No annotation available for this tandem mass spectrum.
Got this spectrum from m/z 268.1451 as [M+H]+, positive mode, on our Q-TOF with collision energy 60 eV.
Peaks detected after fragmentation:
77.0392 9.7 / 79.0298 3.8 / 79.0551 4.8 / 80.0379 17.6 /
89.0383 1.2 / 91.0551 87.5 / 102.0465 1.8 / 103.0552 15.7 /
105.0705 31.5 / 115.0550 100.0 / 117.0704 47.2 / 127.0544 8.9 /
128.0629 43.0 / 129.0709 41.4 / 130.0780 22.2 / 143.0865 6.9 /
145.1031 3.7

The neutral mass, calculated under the [M+H]+ assumption, is 268.1451 - 1.0073 = 267.1378 Da.
10 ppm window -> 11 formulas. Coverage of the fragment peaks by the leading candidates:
C13H18FN3O2 -1.8 ppm, 98%
C16H17N3O +2.5 ppm, 100%
C9H14FN9 +8.2 ppm, 100%
Fragment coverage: C16H17N3O equals C9H14FN9. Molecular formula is C16H17N3O (+2.5 ppm, RDBE 10).
Assign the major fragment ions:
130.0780 C10H10+, loss of C6H8N3O
129.0709 C10H9+, loss of C6H9N3O
128.0629 C10H8+, loss of C6H10N3O
117.0704 C9H9+, loss of C7H9N3O
115.0550 C9H7+, loss of C7H11N3O
105.0705 C8H9+, loss of C8H9N3O
103.0552 C8H7+, loss of C8H11N3O
91.0551 C7H7+, loss of C9H11N3O; benzyl/tropylium
80.0379 C4H4N2+, loss of C12H14NO
Fragments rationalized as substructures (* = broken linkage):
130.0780 *C1CCCc2ccccc21
129.0709 *C1CCCc2ccccc21
117.0704 *CCCc1ccccc1*
115.0550 *CCCc1ccccc1*
Spectrum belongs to N-[(1,2,3,4-tetrahydronaphthalen-1-yl)methyl]pyrazine-2-carboxamide (C16H17N3O); structure given as c12ccccc1CCCC2CNC(=O)c1cnccn1.
